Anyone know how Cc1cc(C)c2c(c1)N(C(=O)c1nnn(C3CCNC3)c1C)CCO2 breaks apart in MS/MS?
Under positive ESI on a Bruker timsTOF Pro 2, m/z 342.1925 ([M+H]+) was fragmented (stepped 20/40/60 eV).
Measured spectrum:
mz | Intensity [%] | assignment
----- | ----- | -----
68.0506 | 17 | C4H6N+
70.0661 | 100 | C4H8N+
111.0923 | 33 | 
179.0935 | 88 | C8H11N4O+
189.0792 | 20 | C9H9N4O+
204.1026 | 40 | 
228.1025 | 17 | 
230.1085 | 17 | 
245.1290 | 49 | 
269.1653 | 19 | 
314.1872 | 15 | 
342.1931 | 96 | C18H24N5O2+
